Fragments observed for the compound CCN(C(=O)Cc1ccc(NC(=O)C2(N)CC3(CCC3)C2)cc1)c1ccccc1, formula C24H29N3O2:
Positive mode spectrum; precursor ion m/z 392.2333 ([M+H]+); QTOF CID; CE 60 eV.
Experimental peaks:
strong (>30%): 106.066 [C7H8N+] 77.039 [C6H5+] 91.055 [C7H7+]
medium (5-30%): 93.070 [C7H9+] 110.097 [C7H12N+] 122.097 [C8H12N+] 94.067 [C6H8N+] 82.066 [C5H8N+]
